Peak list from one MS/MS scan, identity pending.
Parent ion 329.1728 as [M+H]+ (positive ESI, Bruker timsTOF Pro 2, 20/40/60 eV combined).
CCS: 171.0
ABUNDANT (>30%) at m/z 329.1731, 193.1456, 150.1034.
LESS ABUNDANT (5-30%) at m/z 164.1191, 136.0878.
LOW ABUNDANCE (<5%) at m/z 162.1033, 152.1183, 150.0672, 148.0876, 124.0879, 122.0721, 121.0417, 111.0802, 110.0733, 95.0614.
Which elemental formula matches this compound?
C16H20N6O2
Output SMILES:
CCc1nnc2n1CC(CNCc1nc(-c3ccco3)no1)CC2
